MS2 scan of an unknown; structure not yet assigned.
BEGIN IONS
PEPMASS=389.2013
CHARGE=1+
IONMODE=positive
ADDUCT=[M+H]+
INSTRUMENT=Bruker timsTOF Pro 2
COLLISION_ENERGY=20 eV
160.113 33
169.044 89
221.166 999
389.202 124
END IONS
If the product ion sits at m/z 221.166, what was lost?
C7H8N2OS
Assigned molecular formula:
C20H28N4O2S
How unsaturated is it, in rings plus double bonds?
9
Predicted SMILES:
CCCc1cnc(NC(=O)N(C)CC2(O)CCN(Cc3ccccc3)C2)s1
